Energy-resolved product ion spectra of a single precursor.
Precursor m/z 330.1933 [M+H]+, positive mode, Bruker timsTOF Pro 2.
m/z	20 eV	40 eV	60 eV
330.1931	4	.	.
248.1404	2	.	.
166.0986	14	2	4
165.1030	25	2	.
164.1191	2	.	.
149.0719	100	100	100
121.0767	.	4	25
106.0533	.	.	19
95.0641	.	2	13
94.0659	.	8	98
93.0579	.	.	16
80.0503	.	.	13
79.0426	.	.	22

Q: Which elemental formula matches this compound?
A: C17H23N5O2
Q: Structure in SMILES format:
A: CN(C)c1ccc(C(=O)NC2CCCOC2c2cnn(C)c2)cn1
